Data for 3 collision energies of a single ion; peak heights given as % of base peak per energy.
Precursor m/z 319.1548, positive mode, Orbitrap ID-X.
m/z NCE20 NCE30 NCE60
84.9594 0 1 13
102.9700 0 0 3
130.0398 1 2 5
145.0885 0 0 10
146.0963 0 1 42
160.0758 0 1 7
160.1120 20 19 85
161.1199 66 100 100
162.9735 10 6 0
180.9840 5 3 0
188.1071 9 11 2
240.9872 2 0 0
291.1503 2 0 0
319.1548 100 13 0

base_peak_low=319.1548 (C19H19N4O+); base_peak_high=161.1199 (C11H15N+)
Adduct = [M+H]+
Fragments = 188.1071 C12H14NO+, 161.1199 C11H15N+, 160.1120 C11H14N+, 146.0963 C10H12N+, 145.0885 C10H11N+
Formula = C19H18N4O
Smiles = Cc1cc(C)c2c(c1)CCCN2C(=O)c1nnc2ccccc2n1
